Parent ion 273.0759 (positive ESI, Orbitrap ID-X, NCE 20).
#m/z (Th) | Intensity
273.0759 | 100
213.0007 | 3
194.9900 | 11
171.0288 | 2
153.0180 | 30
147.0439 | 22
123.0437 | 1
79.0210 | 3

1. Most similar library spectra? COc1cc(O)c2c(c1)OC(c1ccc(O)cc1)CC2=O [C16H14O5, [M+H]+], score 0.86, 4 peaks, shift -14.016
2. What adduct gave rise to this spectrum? [M+H]+
3. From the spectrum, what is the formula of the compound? C15H12O5
4. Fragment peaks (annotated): 153.0180 C7H5O4+; 147.0439 C9H7O2+
5. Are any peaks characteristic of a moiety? 147.0439 = coumaroyl acylium
6. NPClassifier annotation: Shikimates and Phenylpropanoids / Flavonoids
7. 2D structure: O=C(C=Cc1ccc(O)cc1)c1c(O)cc(O)cc1O
8. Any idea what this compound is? naringenin chalcone
